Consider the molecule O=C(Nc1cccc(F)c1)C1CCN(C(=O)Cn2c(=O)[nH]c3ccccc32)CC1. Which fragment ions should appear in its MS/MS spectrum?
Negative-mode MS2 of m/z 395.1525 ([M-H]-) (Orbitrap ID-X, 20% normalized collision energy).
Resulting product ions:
peak_list <- data.frame(productMz = c(145.041, 173.035, 221.109, 395.152),
  relInt = c(3, 30, 8, 100),
  assignment = c("C8H5N2O-", "C9H5N2O2-", NA, "C21H20FN4O3-"))
